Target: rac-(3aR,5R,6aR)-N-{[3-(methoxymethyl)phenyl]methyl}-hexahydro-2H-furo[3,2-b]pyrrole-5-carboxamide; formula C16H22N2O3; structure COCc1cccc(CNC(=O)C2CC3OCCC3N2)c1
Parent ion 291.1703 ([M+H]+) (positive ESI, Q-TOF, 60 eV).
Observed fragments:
abundant (over 30%) at m/z 94.065 [C6H8N+].
less abundant (5 to 30%) at m/z 67.054 [C5H7+], 77.038 [C6H5+], 79.054 [C6H7+], 93.057 [C6H7N+], 103.054 [C8H7+], 105.070 [C8H9+], 112.076 [C6H10NO+].
Collision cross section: 169.6
